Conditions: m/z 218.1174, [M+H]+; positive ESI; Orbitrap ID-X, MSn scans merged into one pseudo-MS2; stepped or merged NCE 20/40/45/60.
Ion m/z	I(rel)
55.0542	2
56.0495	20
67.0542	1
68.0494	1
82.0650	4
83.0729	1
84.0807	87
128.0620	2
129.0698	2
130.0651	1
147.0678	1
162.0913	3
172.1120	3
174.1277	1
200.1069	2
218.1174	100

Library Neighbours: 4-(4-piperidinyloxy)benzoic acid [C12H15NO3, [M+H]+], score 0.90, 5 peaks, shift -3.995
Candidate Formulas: C13H15NO2 (-0.7 ppm), C8H16ClN5 (+3.2 ppm), C6H15N7S (-3.9 ppm)
Formula: C13H15NO2
Precursor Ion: C13H16NO2+
Name: Securinine
Smiles: O=C1C=C2C=CC3CC2(O1)C1CCCCN31
